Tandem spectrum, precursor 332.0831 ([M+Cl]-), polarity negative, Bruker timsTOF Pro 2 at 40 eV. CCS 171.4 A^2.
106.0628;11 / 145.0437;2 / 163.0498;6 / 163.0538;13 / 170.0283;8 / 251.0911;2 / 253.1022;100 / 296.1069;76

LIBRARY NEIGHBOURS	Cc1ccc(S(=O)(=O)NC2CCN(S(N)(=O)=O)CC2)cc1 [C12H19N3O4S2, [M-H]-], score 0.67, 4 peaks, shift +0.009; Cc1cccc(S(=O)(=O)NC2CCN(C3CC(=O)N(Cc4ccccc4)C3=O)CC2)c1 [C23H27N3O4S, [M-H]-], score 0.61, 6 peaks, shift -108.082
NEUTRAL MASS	297.1147
CANDIDATE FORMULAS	C13H19N3O3S (-3.4 ppm), C10H21Cl2N5O (+4.7 ppm), C9H21ClN5O2P (+5.2 ppm); 31 CHNOPSFCl formulas within 10 ppm
FORMULA	C13H19N3O3S
FRAGMENTS	296.1069 C13H18N3O3S-; 253.1022 C12H17N2O2S-; 170.0283 C7H8NO2S-
SMILES	Cc1ccc(S(=O)(=O)NC2CCCNC2)cc1C(N)=O
